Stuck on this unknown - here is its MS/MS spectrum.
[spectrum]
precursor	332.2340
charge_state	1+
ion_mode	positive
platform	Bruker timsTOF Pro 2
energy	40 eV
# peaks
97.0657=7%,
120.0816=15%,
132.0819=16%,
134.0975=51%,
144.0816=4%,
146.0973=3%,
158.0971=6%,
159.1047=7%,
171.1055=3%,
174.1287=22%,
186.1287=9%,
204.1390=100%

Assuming [M+H]+, subtracting the adduct gives 332.2340 - 1.0073 = 331.2267 Da for the neutral.
Entry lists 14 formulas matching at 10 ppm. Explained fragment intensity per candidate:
C19H29N3O2 +2.3 ppm, 100%
C12H26FN9O +6.9 ppm, 79%
C14H27F2N7 -8.7 ppm, 72%
C24H29N -9.9 ppm, 56%
Going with C19H29N3O2 here - most fragments fit it, +2.3 ppm off, RDBE 7.
Interpretation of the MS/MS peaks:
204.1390 C13H18NO+, loss of C6H12N2O
186.1287 C13H16N+, loss of C6H14N2O2
174.1287 C12H16N+, loss of C7H14N2O2
159.1047 C11H13N+, loss of C8H17N2O2
158.0971 C11H12N+, loss of C8H18N2O2
134.0975 C9H12N+, loss of C10H18N2O2
132.0819 C9H10N+, loss of C10H20N2O2
120.0816 C8H10N+, loss of C11H20N2O2
97.0657 C6H9O+, loss of C13H21N3O
Here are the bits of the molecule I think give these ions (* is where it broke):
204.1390 *Cc1ccccc1NC(C)C1CCOC1
174.1287 *c1ccccc1CN1CCCC(*)C1
134.0975 *Cc1ccccc1NC(*)C
132.0819 *Cc1ccccc1NC(*)C
Identification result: 1-[(2-{[1-(oxolan-3-yl)ethyl]amino}phenyl)methyl]piperidine-3-carboxamide (C19H29N3O2) with SMILES C1CCN(Cc2ccccc2NC(C)C2CCOC2)CC1C(N)=O.
